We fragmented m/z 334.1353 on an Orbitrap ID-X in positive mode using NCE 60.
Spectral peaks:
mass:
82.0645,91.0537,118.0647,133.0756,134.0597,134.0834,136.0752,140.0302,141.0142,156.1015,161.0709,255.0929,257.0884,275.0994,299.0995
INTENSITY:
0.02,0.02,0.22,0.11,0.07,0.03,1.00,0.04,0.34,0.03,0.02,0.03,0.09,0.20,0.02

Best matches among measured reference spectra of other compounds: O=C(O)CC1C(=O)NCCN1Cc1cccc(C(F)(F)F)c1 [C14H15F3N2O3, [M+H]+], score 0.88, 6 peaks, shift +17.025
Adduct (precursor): [M+NH4]+
If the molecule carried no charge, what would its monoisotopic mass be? 316.1023
Formulas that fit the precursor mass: C17H14F2N2O2 (-2.7 ppm), C10H19F3N4S2 (+3.6 ppm), C11H19ClF2N2O4 (+4.2 ppm), C10H14F2N8S (-4.9 ppm); 32 CHNOPSFCl formulas within 5 ppm
Deduce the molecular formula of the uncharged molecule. C17H14F2N2O2
Which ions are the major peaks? 275.0994 C15H13F2N2O+, 141.0142 C7H3F2O+, 118.0647 C8H8N+
Q: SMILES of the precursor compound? CC(=O)N1CCc2ccc(NC(=O)c3c(F)cccc3F)cc21
